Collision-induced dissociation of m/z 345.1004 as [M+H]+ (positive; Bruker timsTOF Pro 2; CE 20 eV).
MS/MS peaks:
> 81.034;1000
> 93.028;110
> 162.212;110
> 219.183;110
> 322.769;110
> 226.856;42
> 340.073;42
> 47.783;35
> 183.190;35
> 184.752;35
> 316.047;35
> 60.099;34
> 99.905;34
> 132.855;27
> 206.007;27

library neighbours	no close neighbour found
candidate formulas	C18H17ClN2O3 (+1.0 ppm), C9H18F5N2O4P (+2.0 ppm), C14H18F2N4S2 (-2.8 ppm), C14H18F5O2P (-9.7 ppm); 90 CHNOPSFCl formulas within 10 ppm
formula	C18H17ClN2O3
precursor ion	C18H18ClN2O3+
fragments	81.034 C5H5O+
smiles	o1cccc1CN(CC1CCCO1)C(=O)c1ccc(C#N)c(Cl)c1
